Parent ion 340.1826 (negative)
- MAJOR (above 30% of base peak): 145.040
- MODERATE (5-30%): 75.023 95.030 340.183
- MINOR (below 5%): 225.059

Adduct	[M-H]-
Formula	C20H24FN3O
Smiles	C(C)N(CC)CCN1C(=O)c2ccccc2NC1c1cccc(F)c1
Instrument	Orbitrap ID-X
Collision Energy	stepped or merged NCE 20/30/60
